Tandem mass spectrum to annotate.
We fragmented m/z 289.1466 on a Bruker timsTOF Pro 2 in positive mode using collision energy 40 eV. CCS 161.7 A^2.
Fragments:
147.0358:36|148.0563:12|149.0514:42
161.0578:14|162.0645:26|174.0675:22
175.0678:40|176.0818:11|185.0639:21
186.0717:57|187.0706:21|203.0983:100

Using [M+H]+, the arithmetic 289.1466 - 1.0073 gives 288.1393 Da for M.
Filtering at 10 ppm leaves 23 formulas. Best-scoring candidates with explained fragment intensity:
C14H24O4S -0.7 ppm, 22%
C15H17FN4O +2.4 ppm, 80%
C7H21FN6O3S +4.6 ppm, 67%
C8H14F2N10 +7.7 ppm, 64%
C10H20N6O2S +8.6 ppm, 67%
Fragments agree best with C15H17FN4O, which has 9 rings plus double bonds and a +2.4 ppm error.
Product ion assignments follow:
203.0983 C12H12FN2+, loss of C3H6N2O
186.0717 C12H9FN+, loss of C3H9N3O
185.0639 C12H8FN+, loss of C3H10N3O
175.0678 C10H8FN2+, loss of C5H10N2O
149.0514 C8H6FN2+, loss of C7H12N2O
148.0563 C9H7FN+, loss of C6H11N3O
147.0358 C8H4FN2+, loss of C7H14N2O
Substructures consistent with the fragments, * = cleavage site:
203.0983 *C1CCCN(c2cccc(F)c2C#N)C1
Assigned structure N#Cc1c(F)cccc1N1CCCC(N2CCNC2=O)C1; molecular formula C15H17FN4O.
